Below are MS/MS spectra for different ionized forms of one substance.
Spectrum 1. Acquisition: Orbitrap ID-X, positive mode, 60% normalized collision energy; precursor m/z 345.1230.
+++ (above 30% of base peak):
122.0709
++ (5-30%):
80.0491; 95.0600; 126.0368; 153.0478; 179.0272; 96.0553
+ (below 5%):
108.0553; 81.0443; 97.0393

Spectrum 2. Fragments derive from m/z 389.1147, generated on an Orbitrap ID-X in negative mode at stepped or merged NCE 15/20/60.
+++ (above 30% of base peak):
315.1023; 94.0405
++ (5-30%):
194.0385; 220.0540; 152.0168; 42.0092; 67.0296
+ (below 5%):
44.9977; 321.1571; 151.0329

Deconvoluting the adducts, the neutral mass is 344.1157 from 345.1230 as [M+H]+, 344.1165 from 389.1147 as [M+HCOO]-.
{"formula": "C14H16N8OS", "fragments": "from the [M+H]+ precursor, 126.0368 C6H8NS+; 122.0709 C6H8N3+; 108.0553 C5H6N3+; 96.0553 C4H6N3+; 81.0443 C4H5N2+", "smiles": "Cc1sc(-n2cnnn2)c(C(=O)NCCNc2ncccn2)c1C"}
